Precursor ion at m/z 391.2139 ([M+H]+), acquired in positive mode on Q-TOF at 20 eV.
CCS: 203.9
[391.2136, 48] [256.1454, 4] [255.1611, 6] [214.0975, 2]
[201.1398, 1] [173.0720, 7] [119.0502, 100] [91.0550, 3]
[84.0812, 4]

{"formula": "C23H26N4O2", "precursor_ion": "C23H27N4O2+", "fragments": "255.1611 C15H19N4+, 173.0720 C10H9N2O+, 119.0502 C8H7O+", "rdbe": "13", "name": "N-{1-[3-cyano-5-(dimethylamino)benzoyl]piperidin-4-yl}-3-methylbenzamide", "smiles": "c1(C(=O)N2CCC(NC(=O)c3cccc(C)c3)CC2)cc(C#N)cc(N(C)C)c1"}
